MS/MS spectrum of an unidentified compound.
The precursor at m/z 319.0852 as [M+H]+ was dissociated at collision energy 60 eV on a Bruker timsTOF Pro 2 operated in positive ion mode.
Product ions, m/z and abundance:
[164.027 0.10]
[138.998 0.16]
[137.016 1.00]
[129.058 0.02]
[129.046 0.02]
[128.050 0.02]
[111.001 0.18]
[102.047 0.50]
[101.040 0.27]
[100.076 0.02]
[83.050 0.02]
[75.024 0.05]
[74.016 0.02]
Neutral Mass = 318.0771
Precursor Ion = C16H16ClN2O3+
Fragments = 164.027 C9H7ClN+; 111.001 C6H4Cl+; 75.024 C6H3+
Formula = C16H15ClN2O3
Rdbe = 10
Groups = amide; benzene ring; aryl chloride
Smiles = O=C(Cc1coc(-c2ccc(Cl)cc2)n1)NC1C2COCC21
Name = 2-[2-(4-chlorophenyl)-1,3-oxazol-4-yl]-N-[(1R,5S,6R)-3-oxabicyclo[3.1.0]hexan-6-yl]acetamide
